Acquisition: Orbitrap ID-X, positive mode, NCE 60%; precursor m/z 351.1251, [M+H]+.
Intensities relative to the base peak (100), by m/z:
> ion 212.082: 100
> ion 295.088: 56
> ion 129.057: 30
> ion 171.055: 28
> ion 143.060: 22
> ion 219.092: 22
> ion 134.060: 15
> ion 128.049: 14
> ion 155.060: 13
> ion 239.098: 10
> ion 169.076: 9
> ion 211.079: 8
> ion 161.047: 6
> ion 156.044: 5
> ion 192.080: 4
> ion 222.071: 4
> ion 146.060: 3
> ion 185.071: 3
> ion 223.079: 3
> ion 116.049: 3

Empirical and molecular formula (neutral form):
C19H15FN4O2
Structure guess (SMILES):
Cc1nnc(-c2ccc3ccn(CC(=O)Nc4ccccc4F)c3c2)o1
